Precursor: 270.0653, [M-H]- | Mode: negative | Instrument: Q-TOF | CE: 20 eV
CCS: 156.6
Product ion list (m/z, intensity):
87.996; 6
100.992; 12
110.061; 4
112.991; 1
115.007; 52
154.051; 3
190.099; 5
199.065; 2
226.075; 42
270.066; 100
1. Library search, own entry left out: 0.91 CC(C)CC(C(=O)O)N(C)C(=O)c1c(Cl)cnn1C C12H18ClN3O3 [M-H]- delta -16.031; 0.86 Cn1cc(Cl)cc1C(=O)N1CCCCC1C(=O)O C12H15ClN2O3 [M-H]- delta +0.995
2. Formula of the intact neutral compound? C11H14ClN3O3
3. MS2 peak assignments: 226.075 C10H13ClN3O-; 115.007 C4H4ClN2-; 100.992 C3H2ClN2-
4. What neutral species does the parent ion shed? CO2 (carbon dioxide) to 226.075
5. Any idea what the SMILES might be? OC(=O)C1CCCCN1C(=O)c1c(Cl)cnn1C
